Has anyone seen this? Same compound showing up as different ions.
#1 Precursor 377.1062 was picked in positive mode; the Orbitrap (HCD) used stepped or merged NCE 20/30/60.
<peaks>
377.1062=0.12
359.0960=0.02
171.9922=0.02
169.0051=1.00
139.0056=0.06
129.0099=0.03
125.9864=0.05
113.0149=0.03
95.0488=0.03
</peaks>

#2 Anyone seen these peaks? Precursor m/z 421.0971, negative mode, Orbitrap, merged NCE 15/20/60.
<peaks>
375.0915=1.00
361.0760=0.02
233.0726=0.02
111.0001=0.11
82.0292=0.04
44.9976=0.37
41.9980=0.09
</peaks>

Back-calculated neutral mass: 376.0989 from 377.1062 as [M+H]+; 376.0989 from 421.0971 as [M+HCOO]-.
Top-ranked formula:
C19H18ClFN2O3
Determine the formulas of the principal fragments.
from the [M+HCOO]- precursor, 375.0915 C19H17ClFN2O3-; 82.0292 C4H4NO-; 41.9980 CNO-
Translate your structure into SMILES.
COc1ccc(Cl)cc1C(=O)NCC1CC(=O)N(c2ccc(F)cc2)C1
